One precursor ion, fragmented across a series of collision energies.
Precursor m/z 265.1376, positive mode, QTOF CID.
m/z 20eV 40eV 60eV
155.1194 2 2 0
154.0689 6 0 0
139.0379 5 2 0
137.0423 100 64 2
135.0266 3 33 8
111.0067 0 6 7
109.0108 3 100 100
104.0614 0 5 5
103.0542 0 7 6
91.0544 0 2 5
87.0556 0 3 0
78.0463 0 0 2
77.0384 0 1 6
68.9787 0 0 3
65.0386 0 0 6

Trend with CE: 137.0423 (C8H9S+) dominant early, 109.0108 (C6H5S+) dominant late.
Adduct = [M+H]+
Fragments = 137.0423 C8H9S+, 135.0266 C8H7S+, 109.0108 C6H5S+
Formula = C14H20N2OS
Smiles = O=C(NCCSc1ccccc1)NC1CCCC1
